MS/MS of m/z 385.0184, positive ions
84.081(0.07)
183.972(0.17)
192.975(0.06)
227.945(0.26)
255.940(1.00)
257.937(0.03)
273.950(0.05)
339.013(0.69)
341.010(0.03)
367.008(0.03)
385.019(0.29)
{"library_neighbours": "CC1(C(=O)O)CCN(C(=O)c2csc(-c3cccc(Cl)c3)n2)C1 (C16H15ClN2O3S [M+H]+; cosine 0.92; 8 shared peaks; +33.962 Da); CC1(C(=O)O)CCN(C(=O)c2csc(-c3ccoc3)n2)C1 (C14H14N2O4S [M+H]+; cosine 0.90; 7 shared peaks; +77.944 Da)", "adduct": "[M+H]+", "formula": "C16H14Cl2N2O3S", "diagnostic_ions": "84.081 = tetrahydropyridinium (piperidine type)", "groups": "carboxylic acid, amide, benzene ring, piperidine, thiazole, aryl chloride", "smiles": "O=C(O)C1CCCCN1C(=O)c1csc(-c2ccc(Cl)c(Cl)c2)n1", "instrument": "Bruker timsTOF Pro 2", "collision_energy": "stepped 20/40/60 eV", "ccs": "186.2"}
